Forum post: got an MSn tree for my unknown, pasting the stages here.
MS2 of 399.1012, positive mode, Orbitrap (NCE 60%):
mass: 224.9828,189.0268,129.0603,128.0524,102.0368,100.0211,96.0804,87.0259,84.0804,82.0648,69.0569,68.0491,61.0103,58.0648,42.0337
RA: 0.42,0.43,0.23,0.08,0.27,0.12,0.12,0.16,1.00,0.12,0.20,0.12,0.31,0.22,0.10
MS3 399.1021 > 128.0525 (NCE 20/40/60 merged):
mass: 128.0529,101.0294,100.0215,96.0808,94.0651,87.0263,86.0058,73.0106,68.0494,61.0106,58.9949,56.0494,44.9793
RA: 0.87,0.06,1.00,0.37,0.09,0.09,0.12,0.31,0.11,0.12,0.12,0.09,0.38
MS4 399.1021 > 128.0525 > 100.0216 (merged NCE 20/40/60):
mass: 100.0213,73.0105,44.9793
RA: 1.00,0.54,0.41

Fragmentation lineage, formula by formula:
C15H22F3N2O3S2+ -(C9H12F3NO3S)-> C6H10NS+ -(C2H4)-> C4H6NS+
Q: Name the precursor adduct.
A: [M+H]+
Q: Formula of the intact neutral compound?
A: C15H21F3N2O3S2
Q: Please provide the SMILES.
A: CN(C)CC1CSCCCN1S(=O)(=O)c1ccc(OC(F)(F)F)cc1
